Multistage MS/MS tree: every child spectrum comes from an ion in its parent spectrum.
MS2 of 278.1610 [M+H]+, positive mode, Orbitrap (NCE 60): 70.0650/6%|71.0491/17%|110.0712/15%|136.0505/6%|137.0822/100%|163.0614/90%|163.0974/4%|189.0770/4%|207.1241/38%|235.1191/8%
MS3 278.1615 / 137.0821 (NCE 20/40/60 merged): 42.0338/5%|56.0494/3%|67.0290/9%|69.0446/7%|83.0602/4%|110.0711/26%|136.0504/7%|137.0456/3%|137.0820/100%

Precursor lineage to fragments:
C13H20N5O2+, minus C7H11NO2 gives C6H9N4+
Proposed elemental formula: C13H19N5O2. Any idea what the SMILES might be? O=C(Nc1cnc(N2CCNCC2)nc1)C1CCCO1.
